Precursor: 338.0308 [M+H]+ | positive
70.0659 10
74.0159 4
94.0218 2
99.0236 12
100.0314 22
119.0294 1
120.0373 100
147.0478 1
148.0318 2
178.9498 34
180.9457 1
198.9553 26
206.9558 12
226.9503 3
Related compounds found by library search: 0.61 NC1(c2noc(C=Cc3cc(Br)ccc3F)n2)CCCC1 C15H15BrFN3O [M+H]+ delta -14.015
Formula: C14H13BrFN3O
Main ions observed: 198.9553 C8H5BrF+; 120.0373 C8H5F+; 70.0659 C4H8N+
What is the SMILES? Brc1ccc(F)c(C=Cc2nc(C3(N)CCC3)no2)c1
Which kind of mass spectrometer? Bruker timsTOF Pro 2
CE: 60 eV
CCS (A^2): 182.8
